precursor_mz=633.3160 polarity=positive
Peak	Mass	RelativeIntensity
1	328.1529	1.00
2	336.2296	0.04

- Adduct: [2M+Na]+
- Proposed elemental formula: C17H23NO4
- Annotated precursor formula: C34H46N2NaO8+
- What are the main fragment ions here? 328.1529 C17H23NNaO4+
- MS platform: Bruker timsTOF Pro 2
- Energy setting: 20 eV
- CCS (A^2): 255.2
